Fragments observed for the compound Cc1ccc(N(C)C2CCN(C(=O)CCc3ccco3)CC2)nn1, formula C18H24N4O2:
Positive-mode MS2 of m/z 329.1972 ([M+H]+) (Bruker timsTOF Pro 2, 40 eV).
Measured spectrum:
- +++ (above 30% of base peak): 81.0334 [C5H5O+] 84.0809 [C5H10N+] 124.0873 [C6H10N3+]
- + (below 5%): 67.0542 [C5H7+] 82.0651 [C5H8N+] 95.0489 [C6H7O+] 95.0607 [C5H7N2+] 122.0716 [C6H8N3+] 136.0875 [C7H10N3+] 176.1195 [C10H14N3+] 207.1626
CCS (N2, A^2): 173.4
